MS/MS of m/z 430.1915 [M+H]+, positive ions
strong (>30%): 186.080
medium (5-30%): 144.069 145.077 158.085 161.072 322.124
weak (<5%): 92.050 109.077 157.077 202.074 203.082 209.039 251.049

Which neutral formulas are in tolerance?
C15H33Cl2N7OS (-0.5 ppm), C21H27N5O3S (+1.8 ppm), C18H23N9O4 (-7.2 ppm), C20H26F3N3O4 (-7.7 ppm); 128 CHNOPSFCl formulas within 10 ppm
From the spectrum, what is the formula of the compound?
C21H27N5O3S
Fragment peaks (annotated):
322.124 C15H20N3O3S+; 161.072 C9H9N2O+; 158.085 C10H10N2+; 145.077 C9H9N2+; 144.069 C9H8N2+; 109.077 C6H9N2+
Structure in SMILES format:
CCN(CC)S(=O)(=O)c1ccc2c(c1)nc(CCC(=O)Nc1cc(C)ccn1)n2C
MS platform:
Bruker timsTOF Pro 2
Collision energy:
60 eV
Collision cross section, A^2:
204.9
